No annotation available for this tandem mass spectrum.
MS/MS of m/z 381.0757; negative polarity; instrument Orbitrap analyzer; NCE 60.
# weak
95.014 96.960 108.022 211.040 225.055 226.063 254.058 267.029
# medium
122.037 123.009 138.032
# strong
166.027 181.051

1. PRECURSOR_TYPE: [M+Cl]-
2. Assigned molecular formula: C18H18O7
3. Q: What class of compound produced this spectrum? Benzophenones
4. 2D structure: COC(=O)c1cc(O)cc(OC)c1C(=O)c1c(O)cc(C)cc1OC
5. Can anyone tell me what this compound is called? Monomethylsulochrin
